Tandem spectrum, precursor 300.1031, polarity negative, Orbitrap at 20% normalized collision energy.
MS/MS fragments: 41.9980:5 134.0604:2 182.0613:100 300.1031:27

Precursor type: [M-H]-. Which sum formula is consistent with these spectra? C17H16FNO3. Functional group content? carboxylic acid; amide; benzene ring; aryl fluoride. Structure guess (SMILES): C(=O)(Cc1ccccc1)NC(CC(=O)O)c1cccc(F)c1.
